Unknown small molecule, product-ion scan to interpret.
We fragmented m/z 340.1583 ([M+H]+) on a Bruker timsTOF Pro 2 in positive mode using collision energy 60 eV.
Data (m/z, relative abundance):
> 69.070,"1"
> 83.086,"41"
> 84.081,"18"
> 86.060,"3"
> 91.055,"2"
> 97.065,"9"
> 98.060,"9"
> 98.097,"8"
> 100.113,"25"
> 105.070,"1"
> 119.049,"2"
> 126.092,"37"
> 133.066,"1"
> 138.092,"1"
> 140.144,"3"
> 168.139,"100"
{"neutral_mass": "339.1504", "precursor_ion": "C17H26NO4S+", "fragments": "168.139 C10H18NO+; 126.092 C7H12NO+; 100.113 C6H14N+; 98.097 C6H12N+; 98.060 C5H8NO+; 97.065 C6H9O+; 84.081 C5H10N+; 83.086 C6H11+", "diagnostic_ions": "84.081 = tetrahydropyridinium (piperidine type)", "formula": "C17H25NO4S", "rdbe": "6", "groups": "amide, benzene ring, piperidine", "smiles": "CC1CCN(C(=O)CCCOc2ccc(S(C)(=O)=O)cc2)CC1", "name": "4-(4-methanesulfonylphenoxy)-1-(4-methylpiperidin-1-yl)butan-1-one"}
